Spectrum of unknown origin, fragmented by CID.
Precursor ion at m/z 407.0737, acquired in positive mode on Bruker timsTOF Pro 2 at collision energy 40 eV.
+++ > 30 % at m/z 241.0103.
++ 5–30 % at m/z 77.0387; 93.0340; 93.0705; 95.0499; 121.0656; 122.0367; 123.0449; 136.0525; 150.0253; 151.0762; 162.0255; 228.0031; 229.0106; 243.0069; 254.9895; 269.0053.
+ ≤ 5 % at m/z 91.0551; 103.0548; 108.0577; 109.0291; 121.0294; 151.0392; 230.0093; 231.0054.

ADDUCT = [M+H]+
FORMULA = C18H18N2O5S2
SMILES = CCOc1ccccc1OCC(=O)Nc1nc2ccc(S(C)(=O)=O)cc2s1
NAME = 2-(2-ethoxyphenoxy)-N-(6-methanesulfonyl-1,3-benzothiazol-2-yl)acetamide
